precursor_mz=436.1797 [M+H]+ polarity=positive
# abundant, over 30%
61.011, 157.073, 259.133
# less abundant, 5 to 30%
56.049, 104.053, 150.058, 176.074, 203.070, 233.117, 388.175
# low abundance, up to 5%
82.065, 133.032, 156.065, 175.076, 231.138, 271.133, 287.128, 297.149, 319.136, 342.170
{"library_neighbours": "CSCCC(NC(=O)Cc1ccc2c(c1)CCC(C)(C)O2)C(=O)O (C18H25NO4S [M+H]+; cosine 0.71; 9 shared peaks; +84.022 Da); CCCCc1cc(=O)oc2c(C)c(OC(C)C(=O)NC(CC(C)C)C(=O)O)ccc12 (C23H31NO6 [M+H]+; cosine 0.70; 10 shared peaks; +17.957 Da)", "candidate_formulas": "C12H25ClF3N9O3 (+0.7 ppm), C22H29NO6S (+2.0 ppm), C20H31F2NO3S2 (+2.5 ppm), C17H30ClN5O4S (+4.0 ppm); 83 CHNOPSFCl formulas within 5 ppm", "formula": "C22H29NO6S", "fragments": "388.175 C21H26NO6+; 259.133 C16H19O3+; 233.117 C14H17O3+; 203.070 C12H11O3+; 157.073 C7H11NO3+; 104.053 C4H10NS+; 61.011 C2H5S+; 56.049 C3H6N+", "class": "Organic acids and derivatives / Carboxylic acids and derivatives", "smiles": "CCCCc1cc(=O)oc2c(C)c(OC(C)C(=O)NC(CCSC)C(=O)O)ccc12", "name": "EiM07-16990", "instrument": "Orbitrap ID-X", "collision_energy": "NCE 30%"}
